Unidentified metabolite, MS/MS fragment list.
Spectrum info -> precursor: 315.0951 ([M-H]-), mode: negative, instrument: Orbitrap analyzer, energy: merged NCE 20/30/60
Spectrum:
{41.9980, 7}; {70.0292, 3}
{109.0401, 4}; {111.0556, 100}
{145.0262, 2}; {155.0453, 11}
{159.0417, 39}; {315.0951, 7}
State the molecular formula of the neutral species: C14H15F3N2O3
Which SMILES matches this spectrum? O=C(O)CC1C(=O)NCCN1Cc1ccccc1C(F)(F)F
